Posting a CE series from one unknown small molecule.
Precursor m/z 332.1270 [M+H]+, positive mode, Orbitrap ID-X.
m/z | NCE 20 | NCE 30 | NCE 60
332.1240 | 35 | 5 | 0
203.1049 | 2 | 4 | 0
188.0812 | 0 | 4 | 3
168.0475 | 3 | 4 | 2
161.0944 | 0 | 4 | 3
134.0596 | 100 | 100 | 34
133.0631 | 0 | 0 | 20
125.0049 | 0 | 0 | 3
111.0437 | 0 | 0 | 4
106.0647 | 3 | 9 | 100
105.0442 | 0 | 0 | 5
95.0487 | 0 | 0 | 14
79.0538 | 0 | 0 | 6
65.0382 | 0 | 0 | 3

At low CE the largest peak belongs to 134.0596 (C8H8NO+); by high CE, 106.0647 (C7H8N+) is largest.
Formula: C21H17NO3. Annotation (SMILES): CN(C(=O)Oc1ccc(C(=O)c2ccccc2)cc1)c1ccccc1.
